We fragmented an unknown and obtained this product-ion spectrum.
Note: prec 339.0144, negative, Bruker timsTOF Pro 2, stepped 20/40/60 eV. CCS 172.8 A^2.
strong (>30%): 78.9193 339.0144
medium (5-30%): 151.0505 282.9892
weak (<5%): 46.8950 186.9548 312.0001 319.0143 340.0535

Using [M-H]-, the arithmetic 339.0144 + 1.0073 gives 340.0217 Da for M.
The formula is C14H14BrFN2O2 (-1.7 ppm, RDBE 8).
Taking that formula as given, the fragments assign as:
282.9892 C11H9BrFN2O-, loss of C3H4O
151.0505 C7H7N2O2-, loss of C7H6BrF
78.9193 Br-, loss of C14H13FN2O2; bromide
Which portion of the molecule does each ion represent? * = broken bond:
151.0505 *C(=O)NCc1coc(CC)n1
In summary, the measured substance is CCc1nc(CNC(=O)c2cc(F)cc(Br)c2C)co1, of composition C14H14BrFN2O2.
